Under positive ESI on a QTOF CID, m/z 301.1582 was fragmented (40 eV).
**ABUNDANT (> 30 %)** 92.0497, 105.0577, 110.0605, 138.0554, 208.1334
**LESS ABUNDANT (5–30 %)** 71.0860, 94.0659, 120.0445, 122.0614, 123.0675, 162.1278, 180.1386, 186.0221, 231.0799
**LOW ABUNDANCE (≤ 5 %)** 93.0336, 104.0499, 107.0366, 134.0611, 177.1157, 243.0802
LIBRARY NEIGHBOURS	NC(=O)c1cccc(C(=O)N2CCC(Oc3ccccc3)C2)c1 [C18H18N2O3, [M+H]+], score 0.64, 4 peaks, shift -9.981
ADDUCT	[M+H]+
FORMULA	C14H24N2O3S
GROUPS	methoxy, aniline nitrogen, sulfonamide, benzene ring
SMILES	COc1cc(NCC(C)(C)C)ccc1S(=O)(=O)N(C)C
